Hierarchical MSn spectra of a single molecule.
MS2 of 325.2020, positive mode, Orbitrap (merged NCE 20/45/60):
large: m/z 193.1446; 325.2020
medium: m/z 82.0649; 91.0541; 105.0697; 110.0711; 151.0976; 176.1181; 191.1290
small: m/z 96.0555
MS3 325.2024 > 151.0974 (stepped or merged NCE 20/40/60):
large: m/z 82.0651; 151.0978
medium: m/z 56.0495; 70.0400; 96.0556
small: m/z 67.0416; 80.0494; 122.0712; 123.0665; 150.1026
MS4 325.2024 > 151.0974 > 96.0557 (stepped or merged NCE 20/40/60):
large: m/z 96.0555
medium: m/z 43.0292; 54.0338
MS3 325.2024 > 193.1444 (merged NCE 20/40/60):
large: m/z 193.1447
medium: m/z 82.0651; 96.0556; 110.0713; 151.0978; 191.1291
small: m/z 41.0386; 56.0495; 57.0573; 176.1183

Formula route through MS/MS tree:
C19H25N4O+ -(C12H14O)-> C7H11N4+ -(C3H5N)-> C4H6N3+
C19H25N4O+ -(C9H8O)-> C10H17N4+
- Selected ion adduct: [M+H]+
- Suggest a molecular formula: C19H24N4O
- What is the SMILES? O=C(CCc1ccccc1)N1CCC(c2nncn2C2CC2)CC1
- Can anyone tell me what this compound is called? 1-[4-(4-cyclopropyl-4H-1,2,4-triazol-3-yl)piperidin-1-yl]-3-phenylpropan-1-one
